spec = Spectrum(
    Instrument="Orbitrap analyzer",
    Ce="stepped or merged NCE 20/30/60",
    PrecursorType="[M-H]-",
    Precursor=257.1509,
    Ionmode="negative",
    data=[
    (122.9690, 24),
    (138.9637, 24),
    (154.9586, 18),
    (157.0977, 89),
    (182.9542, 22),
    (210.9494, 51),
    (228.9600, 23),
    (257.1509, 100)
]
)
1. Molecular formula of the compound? C12H22N2O4
2. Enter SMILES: CC(C(=O)O)N1CCN(C(=O)OC(C)(C)C)CC1
